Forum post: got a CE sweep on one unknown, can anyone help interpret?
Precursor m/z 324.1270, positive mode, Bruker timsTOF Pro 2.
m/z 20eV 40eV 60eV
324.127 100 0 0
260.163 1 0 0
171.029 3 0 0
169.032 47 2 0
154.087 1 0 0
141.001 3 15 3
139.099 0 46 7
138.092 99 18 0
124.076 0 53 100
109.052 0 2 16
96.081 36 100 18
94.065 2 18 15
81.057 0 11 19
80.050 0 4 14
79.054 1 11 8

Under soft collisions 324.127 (C16H22NO4S+) leads; under hard collisions 124.076 (C7H10NO+) leads.
ADDUCT	[M+H]+
FORMULA	C16H21NO4S
SMILES	CCOc1ccc(S(=O)(=O)Cc2ncc(C(C)(C)C)o2)cc1
